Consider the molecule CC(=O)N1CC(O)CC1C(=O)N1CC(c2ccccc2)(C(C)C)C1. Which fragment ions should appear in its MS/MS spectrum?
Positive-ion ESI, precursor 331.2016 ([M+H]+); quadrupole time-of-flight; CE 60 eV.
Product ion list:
m_z: [68.0503, 86.0606, 91.0547]
i: [10, 100, 8]
Collision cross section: 183.7
